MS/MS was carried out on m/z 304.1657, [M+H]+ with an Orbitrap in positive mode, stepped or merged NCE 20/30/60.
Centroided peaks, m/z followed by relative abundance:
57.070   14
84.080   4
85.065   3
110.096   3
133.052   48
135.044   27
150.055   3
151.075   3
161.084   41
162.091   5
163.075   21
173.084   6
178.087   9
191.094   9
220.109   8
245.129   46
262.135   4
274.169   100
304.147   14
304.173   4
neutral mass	303.1583
formula	C16H21N3O3
rdbe	8
smiles	CCCCC(=O)Nc1nonc1-c1ccc(OCC)c(C)c1
